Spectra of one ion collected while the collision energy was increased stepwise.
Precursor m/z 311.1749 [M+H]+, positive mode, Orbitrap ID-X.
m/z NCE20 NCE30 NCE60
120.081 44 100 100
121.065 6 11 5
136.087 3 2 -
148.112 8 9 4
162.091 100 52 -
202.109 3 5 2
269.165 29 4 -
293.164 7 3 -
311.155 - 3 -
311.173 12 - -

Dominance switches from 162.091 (C10H12NO+) to 120.081 (C8H10N+) across the collision energy range.
{"fragments": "269.165 C17H21N2O+; 162.091 C10H12NO+; 120.081 C8H10N+", "formula": "C19H22N2O2", "smiles": "CC(=O)Nc1ccc(Cc2ccc(C)c(NC(C)=O)c2)cc1C"}
